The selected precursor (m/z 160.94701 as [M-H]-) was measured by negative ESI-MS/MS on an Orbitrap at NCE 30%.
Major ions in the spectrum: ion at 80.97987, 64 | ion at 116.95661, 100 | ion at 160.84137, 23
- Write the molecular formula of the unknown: C5H3ClO2S
- Major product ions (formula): 116.95661 C4H2ClS-; 80.97987 C4HS-
